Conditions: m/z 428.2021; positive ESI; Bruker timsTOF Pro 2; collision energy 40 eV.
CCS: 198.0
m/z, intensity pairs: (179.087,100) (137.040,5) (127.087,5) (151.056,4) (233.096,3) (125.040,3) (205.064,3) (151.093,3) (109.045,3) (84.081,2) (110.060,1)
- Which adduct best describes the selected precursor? [M+H]+
- Monoisotopic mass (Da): 427.1941
- Which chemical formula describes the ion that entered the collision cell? C20H31FN3O4S+
- Peak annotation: 179.087 C11H12FO+; 137.040 C8H6FO+; 127.087 C6H11N2O+
- Formula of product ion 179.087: C11H12FO+
- Loss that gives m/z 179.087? C9H19N3O3S
- Indicative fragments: 109.045 = fluorobenzyl, 84.081 = tetrahydropyridinium (piperidine type)
- Formula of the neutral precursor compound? C20H30FN3O4S
- What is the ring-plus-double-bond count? 7
- Substructure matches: sulfonamide; urea; benzene ring; piperidine; aryl fluoride
- Assigned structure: CCN(C1CCN(C(=O)NC2CC(C)(C)Oc3cc(F)ccc32)CC1)S(C)(=O)=O
